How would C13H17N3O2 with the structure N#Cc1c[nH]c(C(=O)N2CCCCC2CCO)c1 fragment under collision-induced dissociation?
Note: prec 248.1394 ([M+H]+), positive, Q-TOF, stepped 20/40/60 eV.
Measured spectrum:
67.0549   0.04 <C5H7+> | 71.0503   0.03 <C4H7O+> | 84.0811   0.22 <C5H10N+> | 91.0295   0.07 <C5H3N2+>
93.0698   0.02 <C7H9+> | 95.0862   0.09 <C7H11+> | 112.1126   0.09 <C7H14N+> | 113.0957   0.03 <C7H13O+>
119.0242   0.21 <C6H3N2O+> | 130.1231   1.00 <C7H16NO+> | 230.1293   0.12 <C13H16N3O+> | 248.1395   0.11 <C13H18N3O2+>
Collision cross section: 160.1
